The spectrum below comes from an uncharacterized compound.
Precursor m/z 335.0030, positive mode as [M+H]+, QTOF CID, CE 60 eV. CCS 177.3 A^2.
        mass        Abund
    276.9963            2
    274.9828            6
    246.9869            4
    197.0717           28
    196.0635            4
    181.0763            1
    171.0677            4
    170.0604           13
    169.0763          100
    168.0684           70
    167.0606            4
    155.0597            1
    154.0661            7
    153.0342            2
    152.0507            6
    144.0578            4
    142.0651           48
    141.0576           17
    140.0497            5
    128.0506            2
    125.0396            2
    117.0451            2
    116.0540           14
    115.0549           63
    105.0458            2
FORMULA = C14H11BrN2O3
SMILES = O=C(O)COc1ccc(C=Cc2ccncn2)cc1Br
NAME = 2-{2-bromo-4-[2-(pyrimidin-4-yl)ethenyl]phenoxy}acetic acid
